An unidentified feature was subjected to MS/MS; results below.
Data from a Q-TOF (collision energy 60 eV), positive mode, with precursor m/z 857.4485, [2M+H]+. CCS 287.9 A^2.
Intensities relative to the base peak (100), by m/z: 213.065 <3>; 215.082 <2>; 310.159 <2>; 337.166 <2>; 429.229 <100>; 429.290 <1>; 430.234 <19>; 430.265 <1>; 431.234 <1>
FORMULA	C26H28N4O2
SMILES	c1(C(=O)N2CCC3(CCN(Cc4ccccc4)C3)C2)nn(-c2ccccc2)c(C)cc1=O
